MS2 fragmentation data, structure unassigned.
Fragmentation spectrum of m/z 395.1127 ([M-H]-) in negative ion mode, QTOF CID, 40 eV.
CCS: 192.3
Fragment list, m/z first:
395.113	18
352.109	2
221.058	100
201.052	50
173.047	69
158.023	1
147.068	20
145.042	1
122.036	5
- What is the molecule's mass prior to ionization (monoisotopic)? 396.1198
- Elemental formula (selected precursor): C21H14F3N4O-
- Which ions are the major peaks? 221.058 C13H8F3-, 201.052 C13H7F2-, 173.047 C8H5N4O-, 147.068 C7H7N4-
- State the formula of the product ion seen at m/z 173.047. C8H5N4O-
- Precursor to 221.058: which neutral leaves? C8H6N4O
- Molecular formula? C21H15F3N4O
- Index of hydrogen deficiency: 15
- Functional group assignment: amide; benzene ring; pyridine; trifluoromethyl
- Suggested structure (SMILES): Cc1nc2ccc(NC(=O)c3ccccc3-c3ccc(C(F)(F)F)cc3)cn2n1
